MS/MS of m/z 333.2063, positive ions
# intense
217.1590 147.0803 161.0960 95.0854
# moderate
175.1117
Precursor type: [M+H]+. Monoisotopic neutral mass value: 332.1988. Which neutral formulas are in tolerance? C20H28O4 (+0.8 ppm), C17H29FO5 (-2.6 ppm), C13H25F5N4 (-2.8 ppm), C21H24N4 (-3.2 ppm), C15H28F4O3 (+4.7 ppm); 12 CHNOPSFCl formulas within 5 ppm. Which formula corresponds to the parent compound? C20H28O4. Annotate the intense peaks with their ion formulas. 217.1590 C15H21O+; 175.1117 C12H15O+; 161.0960 C11H13O+; 147.0803 C10H11O+; 95.0854 C7H11+. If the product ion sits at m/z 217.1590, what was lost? C5H8O3. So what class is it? Prenol lipids / Sesquiterpenoids. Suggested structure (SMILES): CC(=CCO)C(=O)OC1CCC2=CC(=O)C(=C(C)C)CC2(C)C1C. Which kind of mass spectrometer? Orbitrap ID-X. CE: NCE 30%.
